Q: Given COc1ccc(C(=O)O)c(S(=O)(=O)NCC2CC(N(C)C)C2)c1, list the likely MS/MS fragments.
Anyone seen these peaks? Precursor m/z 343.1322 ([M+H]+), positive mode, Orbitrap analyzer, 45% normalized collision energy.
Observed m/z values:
INTENSE (above 30% of base peak)	226.0173 [C9H8NO4S+], 215.0013 [C8H7O5S+], 214.0172 [C8H8NO4S+], 151.0391 [C8H7O3+], 112.1121 [C7H14N+], 67.0542 [C5H7+]
MODERATE (5-30%)	199.0062 [C8H7O4S+], 160.0507, 150.0551, 84.0808 [C5H10N+], 82.0651 [C5H8N+], 71.0729 [C4H9N+], 65.0385 [C5H5+], 58.0651 [C3H8N+], 46.0652 [C2H8N+], 44.0495 [C2H6N+]
